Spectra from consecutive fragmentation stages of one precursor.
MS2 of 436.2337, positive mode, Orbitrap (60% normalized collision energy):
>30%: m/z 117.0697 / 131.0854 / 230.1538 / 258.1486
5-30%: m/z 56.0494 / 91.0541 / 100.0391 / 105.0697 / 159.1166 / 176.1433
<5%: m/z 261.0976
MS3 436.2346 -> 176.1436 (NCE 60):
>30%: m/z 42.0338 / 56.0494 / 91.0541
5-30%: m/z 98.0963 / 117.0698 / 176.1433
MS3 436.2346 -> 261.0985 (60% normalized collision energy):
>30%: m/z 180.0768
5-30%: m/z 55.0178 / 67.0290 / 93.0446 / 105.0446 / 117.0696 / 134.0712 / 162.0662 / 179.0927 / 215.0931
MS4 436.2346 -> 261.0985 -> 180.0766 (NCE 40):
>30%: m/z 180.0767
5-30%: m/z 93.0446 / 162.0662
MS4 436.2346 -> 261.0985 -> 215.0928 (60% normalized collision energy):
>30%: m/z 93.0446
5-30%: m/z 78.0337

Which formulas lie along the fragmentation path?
C24H30N5O3+ -(C12H12N4O3)-> C12H18N+
C24H30N5O3+ -(C12H17N)-> C12H13N4O3+ -(CH2O2)-> C11H11N4O+
ADDUCT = [M+H]+
FORMULA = C24H29N5O3
SMILES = C1CC(C)(c2ccccc2)CCN1C(=O)CCC(=O)Nc1ccc2c(n1)n(C)c(=O)n2C
